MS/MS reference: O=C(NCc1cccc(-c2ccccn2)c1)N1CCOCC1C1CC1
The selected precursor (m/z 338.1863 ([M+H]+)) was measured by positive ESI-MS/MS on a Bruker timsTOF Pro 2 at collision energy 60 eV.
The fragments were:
strong (>30%): 167.0735 168.0807
medium (5-30%): 141.0696 211.0872
weak (<5%): 115.0548 117.0578 166.0656
